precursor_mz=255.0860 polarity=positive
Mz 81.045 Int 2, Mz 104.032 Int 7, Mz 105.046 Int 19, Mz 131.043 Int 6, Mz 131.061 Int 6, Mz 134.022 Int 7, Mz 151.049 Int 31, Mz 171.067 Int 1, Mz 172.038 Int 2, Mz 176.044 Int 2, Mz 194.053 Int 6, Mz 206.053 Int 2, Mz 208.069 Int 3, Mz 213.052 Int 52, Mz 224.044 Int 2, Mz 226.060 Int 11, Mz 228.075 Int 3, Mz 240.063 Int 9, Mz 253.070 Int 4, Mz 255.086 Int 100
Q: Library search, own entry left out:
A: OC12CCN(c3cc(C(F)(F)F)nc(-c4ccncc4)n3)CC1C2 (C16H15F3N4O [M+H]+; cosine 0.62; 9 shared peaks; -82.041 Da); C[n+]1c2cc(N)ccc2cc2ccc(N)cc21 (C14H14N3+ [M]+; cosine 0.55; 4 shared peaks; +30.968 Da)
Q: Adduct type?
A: [M+H]+
Q: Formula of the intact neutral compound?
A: C11H9F3N4
Q: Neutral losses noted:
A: CH3 (a methyl radical) to 240.063
Q: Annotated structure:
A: CNc1cc(C(F)(F)F)nc(-c2ccncc2)n1
Q: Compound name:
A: N-methyl-2-(pyridin-4-yl)-6-(trifluoromethyl)pyrimidin-4-amine
Q: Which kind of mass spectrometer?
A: Bruker timsTOF Pro 2
Q: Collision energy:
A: 40 eV
Q: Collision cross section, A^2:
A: 154.9
